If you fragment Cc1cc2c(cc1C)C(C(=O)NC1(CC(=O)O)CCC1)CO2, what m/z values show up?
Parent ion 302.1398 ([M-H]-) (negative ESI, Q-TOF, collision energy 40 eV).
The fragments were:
big peaks: [128.0718 [C6H10NO2-] / 147.0816 [C10H11O-]]
mid-size peaks: [190.0871 [C11H12NO2-] / 172.0764 [C11H10NO-] / 161.0609 [C10H9O2-]]
small peaks: [145.0663 [C10H9O-] / 84.0821 [C5H10N-] / 121.0673 [C8H9O-]]
